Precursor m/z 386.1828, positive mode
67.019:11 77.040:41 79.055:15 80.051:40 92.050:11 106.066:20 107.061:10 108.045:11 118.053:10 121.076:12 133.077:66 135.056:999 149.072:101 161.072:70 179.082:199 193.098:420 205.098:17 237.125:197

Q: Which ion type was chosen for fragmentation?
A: [M+H]+
Q: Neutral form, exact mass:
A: 385.1750
Q: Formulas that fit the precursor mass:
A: C19H23N5O4 (+1.3 ppm), C16H24FN5O5 (-1.6 ppm), C21H30Cl2FN (+4.1 ppm); 75 CHNOPSFCl formulas within 10 ppm
Q: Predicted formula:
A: C19H23N5O4
Q: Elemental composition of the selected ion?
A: C19H24N5O4+
Q: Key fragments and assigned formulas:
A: 193.098 C10H13N2O2+; 179.082 C9H11N2O2+; 135.056 C7H7N2O+
Q: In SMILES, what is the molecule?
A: COCCn1nc(C(=O)N2CC(=O)Nc3cnccc32)c2c1C(C)OC(C)C2
Q: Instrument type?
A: Bruker timsTOF Pro 2
Q: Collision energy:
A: 60 eV
Q: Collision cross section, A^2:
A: 198.4
